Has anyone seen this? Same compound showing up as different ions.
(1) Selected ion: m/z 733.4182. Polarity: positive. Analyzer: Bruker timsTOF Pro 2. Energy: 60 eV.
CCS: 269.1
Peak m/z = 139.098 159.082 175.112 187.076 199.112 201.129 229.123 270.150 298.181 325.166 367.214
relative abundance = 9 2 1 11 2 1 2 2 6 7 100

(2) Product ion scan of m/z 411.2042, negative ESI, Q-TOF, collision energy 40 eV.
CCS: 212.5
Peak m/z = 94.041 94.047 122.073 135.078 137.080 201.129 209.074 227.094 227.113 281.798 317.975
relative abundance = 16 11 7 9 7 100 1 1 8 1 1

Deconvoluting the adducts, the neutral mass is 366.2055 from 733.4182 as [2M+H]+, 366.2060 from 411.2042 as [M+HCOO]-.
formula	C21H26N4O2
fragments	from the [2M+H]+ precursor, 367.214 C21H27N4O2+; 325.166 C18H21N4O2+; 298.181 C19H24NO2+; 187.076 C12H11O2+; 139.098 C6H11N4+
smiles	CC(C)c1ccc2c(c1)C1(CCO2)CC1C(=O)N1CCn2cnnc2C1C
